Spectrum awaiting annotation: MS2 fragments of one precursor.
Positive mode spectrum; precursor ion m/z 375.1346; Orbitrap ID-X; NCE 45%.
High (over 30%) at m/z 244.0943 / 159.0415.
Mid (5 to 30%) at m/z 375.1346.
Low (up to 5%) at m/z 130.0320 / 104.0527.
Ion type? [M+H]+. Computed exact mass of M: 374.1276. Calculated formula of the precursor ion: C17H22F3N2O2S+. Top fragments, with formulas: 244.0943 C12H13F3NO+; 159.0415 C8H6F3+; 104.0527 C4H10NS+. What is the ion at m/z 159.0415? C8H6F3+. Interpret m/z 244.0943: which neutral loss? C5H9NOS. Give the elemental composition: C17H21F3N2O2S. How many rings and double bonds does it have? 7. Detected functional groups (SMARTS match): amide, tertiary amine, thioether, benzene ring, morpholine, trifluoromethyl. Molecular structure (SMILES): O=C(C1CN(Cc2ccccc2C(F)(F)F)CCO1)N1CCSCC1.
